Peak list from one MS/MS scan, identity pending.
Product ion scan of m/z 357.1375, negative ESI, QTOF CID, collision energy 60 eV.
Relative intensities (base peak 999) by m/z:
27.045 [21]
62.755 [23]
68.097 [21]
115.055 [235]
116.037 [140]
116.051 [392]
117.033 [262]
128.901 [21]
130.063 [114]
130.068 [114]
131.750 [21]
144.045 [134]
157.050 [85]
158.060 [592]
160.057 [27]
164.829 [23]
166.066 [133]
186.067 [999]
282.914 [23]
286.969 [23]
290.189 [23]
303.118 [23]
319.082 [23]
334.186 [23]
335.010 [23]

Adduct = [M-H]-
Fragments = 166.066 C12H8N-, 158.060 C10H8NO-, 144.045 C9H6NO-, 117.033 C8H5O-, 115.055 C9H7-
Formula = C18H19FN4O3
Groups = amide, aniline nitrogen, benzene ring, pyrrolidine, aryl fluoride
Smiles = Nc1nnc(C23COCC2CN(C(=O)C2(c4ccccc4F)CC2)C3)o1
